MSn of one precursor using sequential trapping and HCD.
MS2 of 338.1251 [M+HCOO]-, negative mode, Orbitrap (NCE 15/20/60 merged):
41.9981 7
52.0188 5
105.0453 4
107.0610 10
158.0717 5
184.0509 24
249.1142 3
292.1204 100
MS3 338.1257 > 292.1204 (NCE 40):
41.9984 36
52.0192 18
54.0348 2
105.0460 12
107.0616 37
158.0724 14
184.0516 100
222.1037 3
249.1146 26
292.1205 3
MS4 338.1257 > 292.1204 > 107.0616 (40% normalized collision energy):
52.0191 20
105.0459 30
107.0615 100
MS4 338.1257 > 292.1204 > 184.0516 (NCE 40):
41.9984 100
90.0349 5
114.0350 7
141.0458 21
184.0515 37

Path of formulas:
C17H16N5O3- -(CH2O2)-> C16H14N5O- -(C10H7N3O)-> C6H7N2-
C17H16N5O3- -(CH2O2)-> C16H14N5O- -(C6H8N2)-> C10H6N3O-
Question: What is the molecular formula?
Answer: C16H15N5O
Question: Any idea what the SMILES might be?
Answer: O=C(Nc1cccc(-c2ccn[nH]2)c1)c1n[nH]c2c1CCC2
